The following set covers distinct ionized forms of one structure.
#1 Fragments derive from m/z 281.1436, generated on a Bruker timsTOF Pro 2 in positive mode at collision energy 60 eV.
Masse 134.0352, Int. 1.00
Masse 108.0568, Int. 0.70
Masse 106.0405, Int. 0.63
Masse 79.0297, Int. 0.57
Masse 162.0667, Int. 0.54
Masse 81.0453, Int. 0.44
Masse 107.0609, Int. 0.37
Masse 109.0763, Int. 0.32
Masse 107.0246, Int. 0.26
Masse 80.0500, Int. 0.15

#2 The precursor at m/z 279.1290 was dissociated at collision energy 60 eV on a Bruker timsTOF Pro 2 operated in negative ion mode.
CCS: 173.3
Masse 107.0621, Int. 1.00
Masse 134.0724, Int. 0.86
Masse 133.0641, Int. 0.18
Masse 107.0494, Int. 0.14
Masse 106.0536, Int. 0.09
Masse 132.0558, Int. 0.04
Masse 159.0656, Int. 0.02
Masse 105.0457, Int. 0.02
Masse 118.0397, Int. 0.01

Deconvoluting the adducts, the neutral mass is 280.1363 from 281.1436 as [M+H]+, 280.1363 from 279.1290 as [M-H]-.
{"formula": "C13H20N4OS", "fragments": "from the [M-H]- precursor, 134.0724 C7H8N3-, 132.0558 C7H6N3-, 107.0621 C6H7N2-, 106.0536 C6H6N2-", "smiles": "CCC(CSC)NC(=O)Nc1cnc(C2CC2)nc1", "name": "1-(2-cyclopropylpyrimidin-5-yl)-3-[1-(methylsulfanyl)butan-2-yl]urea"}
